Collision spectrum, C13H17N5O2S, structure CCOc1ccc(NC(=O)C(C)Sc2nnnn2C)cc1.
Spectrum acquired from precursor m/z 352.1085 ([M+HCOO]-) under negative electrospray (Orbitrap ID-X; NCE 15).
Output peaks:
over 30% at m/z 306.1019 [C13H16N5O2S-]	115.0077.
5 to 30% at m/z 218.1036.
